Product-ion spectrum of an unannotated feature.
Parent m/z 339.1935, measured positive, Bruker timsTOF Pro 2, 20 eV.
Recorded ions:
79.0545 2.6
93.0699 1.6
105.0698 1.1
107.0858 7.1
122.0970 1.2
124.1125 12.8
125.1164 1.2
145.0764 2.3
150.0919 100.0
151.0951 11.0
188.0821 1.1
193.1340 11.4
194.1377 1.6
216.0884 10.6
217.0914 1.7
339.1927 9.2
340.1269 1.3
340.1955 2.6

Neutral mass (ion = [M+H]+): 339.1935 - 1.0073 = 338.1862 Da.
With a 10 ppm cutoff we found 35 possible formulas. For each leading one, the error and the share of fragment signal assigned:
C10H24ClFN10 +1.3 ppm, 87%
C15H23FN6O2 -1.3 ppm, 82%
C18H22N6O +2.1 ppm, 89%
C16H27N4O2P -2.8 ppm, 82%
C17H26N2O5 +6.1 ppm, 82%
Since C18H22N6O explains more fragment intensity than any rival, it was chosen (+2.1 ppm, RDBE 11).
Working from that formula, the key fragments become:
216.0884 C10H10N5O+, loss of C8H13N
193.1340 C11H17N2O+, loss of C7H6N4
150.0919 C9H12NO+, loss of C9H11N5
124.1125 C8H14N+, loss of C10H9N5O
107.0858 C8H11+, loss of C10H12N6O
Q: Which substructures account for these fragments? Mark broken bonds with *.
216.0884 *C(=O)NC(C)c1nnnn1-c1ccccc1
193.1340 *C(C)NC(=O)N1CC2CC=CCC2C1
150.0919 *C(=O)N1CC2CC=CCC2C1
124.1125 *N1CC2CC=CCC2C1
Formula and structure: C18H22N6O; c1ccccc1-n1nnnc1C(C)NC(=O)N1CC2CC=CCC2C1
